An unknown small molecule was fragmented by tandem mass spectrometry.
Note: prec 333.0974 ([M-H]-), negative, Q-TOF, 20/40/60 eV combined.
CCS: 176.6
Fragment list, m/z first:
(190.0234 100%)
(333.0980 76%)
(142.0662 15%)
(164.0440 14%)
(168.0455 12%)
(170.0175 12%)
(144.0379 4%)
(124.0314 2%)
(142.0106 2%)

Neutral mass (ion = [M-H]-): 333.0974 + 1.0073 = 334.1047 Da.
Accurate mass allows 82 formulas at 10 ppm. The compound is C16H13F3N4O (+1.6 ppm, 11 rings plus double bonds).
Can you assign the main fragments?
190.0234 C6H3F3N3O-, loss of C10H9N
170.0175 C6H2F2N3O-, loss of C10H10FN
168.0455 C11H6NO-, loss of C5H6F3N3
164.0440 C5H5F3N3-, loss of C11H7NO
144.0379 C5H4F2N3-, loss of C11H8FNO
142.0662 C10H8N-, loss of C6H4F3N3O
Interpreted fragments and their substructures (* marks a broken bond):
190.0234 *C(=O)Nc1[nH]nc(C(F)(F)F)c1C
168.0455 *C(=O)Cc1cnc2ccccc2c1
164.0440 *Nc1[nH]nc(C(F)(F)F)c1C
142.0662 *Cc1cnc2ccccc2c1
These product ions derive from N(C(=O)Cc1cnc2ccccc2c1)c1[nH]nc(C(F)(F)F)c1C, molecular formula C16H13F3N4O.
